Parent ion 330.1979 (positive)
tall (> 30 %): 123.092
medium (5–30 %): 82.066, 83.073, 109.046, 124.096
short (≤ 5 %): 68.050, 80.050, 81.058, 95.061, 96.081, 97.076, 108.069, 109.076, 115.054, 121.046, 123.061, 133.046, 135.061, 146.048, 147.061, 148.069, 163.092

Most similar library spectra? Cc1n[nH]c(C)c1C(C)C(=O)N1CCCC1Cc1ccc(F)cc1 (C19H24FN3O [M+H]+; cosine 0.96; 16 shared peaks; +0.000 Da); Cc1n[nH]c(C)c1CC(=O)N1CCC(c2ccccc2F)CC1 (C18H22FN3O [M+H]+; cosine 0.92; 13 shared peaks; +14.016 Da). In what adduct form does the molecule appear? [M+H]+. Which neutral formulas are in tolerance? C19H24FN3O (+0.9 ppm), C10H27N5O7 (-1.3 ppm), C11H23N9O3 (-5.4 ppm), C12H29FN3O4P (+8.1 ppm), C9H28ClN9S (+8.9 ppm); 24 CHNOPSFCl formulas within 10 ppm. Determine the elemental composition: C19H24FN3O. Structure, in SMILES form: Cc1n[nH]c(C)c1C(C)C(=O)N1CC(c2ccc(F)cc2)CC1C. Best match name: 2-(3,5-dimethyl-1H-pyrazol-4-yl)-1-[4-(4-fluorophenyl)-2-methylpyrrolidin-1-yl]propan-1-one. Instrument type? Bruker timsTOF Pro 2. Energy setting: 60 eV. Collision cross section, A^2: 189.7.
